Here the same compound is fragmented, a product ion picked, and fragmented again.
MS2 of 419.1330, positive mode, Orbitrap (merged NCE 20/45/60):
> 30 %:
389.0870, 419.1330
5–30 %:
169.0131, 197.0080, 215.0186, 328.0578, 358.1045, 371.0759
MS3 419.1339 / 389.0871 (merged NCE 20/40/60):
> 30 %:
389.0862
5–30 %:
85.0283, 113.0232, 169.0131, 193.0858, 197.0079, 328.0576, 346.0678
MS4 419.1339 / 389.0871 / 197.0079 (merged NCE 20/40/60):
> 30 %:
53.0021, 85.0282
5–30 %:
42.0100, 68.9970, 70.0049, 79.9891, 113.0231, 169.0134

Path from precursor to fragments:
C21H23O9+, minus C2H6 gives C19H17O9+
Question: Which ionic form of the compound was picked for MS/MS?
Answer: [M+H]+
Question: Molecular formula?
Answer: C21H22O9
Question: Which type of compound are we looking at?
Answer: Phenylpropanoids and polyketides / Flavonoids
Question: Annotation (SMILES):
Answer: COc1cc(-c2cc(=O)c3c(O)c(OC)c(OC)c(OC)c3o2)cc(OC)c1OC
Question: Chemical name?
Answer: Gardenin A
